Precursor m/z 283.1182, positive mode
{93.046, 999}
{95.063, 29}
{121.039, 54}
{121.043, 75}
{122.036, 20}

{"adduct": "[M+H]+", "candidate_formulas": "C15H22OS2 (-1.0 ppm), C15H14N4O2 (-2.7 ppm), C8H19FN6S2 (+4.5 ppm), C14H19ClN2O2 (-9.2 ppm); 26 CHNOPSFCl formulas within 10 ppm", "formula": "C15H14N4O2", "fragments": "121.039 C6H5N2O+, 93.046 C5H5N2+", "smiles": "Cc1cnc(C(=O)N2c3ccccc3CC2C(N)=O)cn1", "instrument": "Bruker timsTOF Pro 2", "collision_energy": "40 eV", "ccs": "231.1"}
